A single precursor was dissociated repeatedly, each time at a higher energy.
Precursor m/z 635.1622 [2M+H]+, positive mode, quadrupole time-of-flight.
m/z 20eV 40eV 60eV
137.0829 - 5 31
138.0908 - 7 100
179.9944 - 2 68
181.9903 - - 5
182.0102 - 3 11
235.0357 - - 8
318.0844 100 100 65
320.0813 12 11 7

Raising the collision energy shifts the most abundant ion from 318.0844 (C14H16N5S2+) to 138.0908 (C6H10N4+).
{"formula": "C14H15N5S2", "smiles": "Cc1nnc2n1CCN(Cc1csc(-c3ccsc3)n1)C2"}
